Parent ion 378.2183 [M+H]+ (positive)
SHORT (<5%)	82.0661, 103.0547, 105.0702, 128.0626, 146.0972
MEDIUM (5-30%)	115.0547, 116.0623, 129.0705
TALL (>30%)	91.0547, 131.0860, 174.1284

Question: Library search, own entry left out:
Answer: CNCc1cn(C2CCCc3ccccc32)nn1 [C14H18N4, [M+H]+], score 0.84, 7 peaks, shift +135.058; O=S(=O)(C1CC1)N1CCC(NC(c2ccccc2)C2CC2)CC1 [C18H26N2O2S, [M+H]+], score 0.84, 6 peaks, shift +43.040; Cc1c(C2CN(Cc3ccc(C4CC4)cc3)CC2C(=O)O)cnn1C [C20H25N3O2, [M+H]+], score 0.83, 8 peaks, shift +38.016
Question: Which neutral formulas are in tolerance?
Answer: C16H27N9S (0.0 ppm), C17H33Cl2N5 (-0.7 ppm), C23H27N3O2 (+1.8 ppm); 43 CHNOPSFCl formulas within 10 ppm
Question: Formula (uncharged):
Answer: C23H27N3O2
Question: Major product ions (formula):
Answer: 174.1284 C12H16N+; 131.0860 C10H11+; 91.0547 C7H7+
Question: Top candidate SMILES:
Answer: CC(C(=O)Nc1ccccc1N1CCCC1=O)N1CCC(c2ccccc2)C1
Question: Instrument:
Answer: Bruker timsTOF Pro 2
Question: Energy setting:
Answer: 60 eV
Question: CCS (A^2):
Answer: 192.7
